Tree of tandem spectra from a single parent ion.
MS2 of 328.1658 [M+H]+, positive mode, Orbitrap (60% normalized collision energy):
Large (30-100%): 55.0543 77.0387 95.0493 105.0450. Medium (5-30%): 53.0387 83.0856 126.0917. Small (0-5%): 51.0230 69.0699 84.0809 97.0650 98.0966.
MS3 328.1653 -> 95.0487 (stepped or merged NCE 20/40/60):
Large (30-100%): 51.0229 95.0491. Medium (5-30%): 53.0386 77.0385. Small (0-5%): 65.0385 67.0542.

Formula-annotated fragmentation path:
C18H22N3O3+ -(C12H15N3O2)-> C6H7O+
1. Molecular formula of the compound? C18H21N3O3
2. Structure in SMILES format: N1(C(=O)c2nn(-c3ccccc3)c(=O)cc2OC)CCC(C)CC1
